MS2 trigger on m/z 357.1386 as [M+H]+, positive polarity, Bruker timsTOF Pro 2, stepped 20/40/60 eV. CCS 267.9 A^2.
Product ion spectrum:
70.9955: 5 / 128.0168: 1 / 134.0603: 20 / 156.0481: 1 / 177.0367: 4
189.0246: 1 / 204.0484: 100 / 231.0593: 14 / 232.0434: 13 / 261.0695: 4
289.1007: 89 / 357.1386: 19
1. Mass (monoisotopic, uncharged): 356.1307
2. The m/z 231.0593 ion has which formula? C12H11N2OS+
3. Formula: C18H20N4O2S
4. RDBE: 11
5. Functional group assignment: amide, methoxy, benzene ring, imidazole, thiazole
6. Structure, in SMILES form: c1cn(CCCNC(=O)Cc2csc(-c3ccc(OC)cc3)n2)cn1
